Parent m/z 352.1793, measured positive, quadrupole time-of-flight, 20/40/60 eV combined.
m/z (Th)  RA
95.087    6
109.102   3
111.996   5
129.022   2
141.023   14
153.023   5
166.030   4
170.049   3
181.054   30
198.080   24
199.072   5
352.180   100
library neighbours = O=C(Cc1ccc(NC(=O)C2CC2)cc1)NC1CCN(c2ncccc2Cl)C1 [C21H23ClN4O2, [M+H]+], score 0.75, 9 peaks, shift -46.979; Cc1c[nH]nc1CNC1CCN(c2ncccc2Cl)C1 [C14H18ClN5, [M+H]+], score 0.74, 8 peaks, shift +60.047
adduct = [M+H]+
formula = C18H26ClN3O2
fragments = 198.080 C9H13ClN3+, 181.054 C9H10ClN2+, 141.023 C6H6ClN2+
smiles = CCC1CC(CC(=O)NC2CCN(c3ncccc3Cl)C2)CCO1
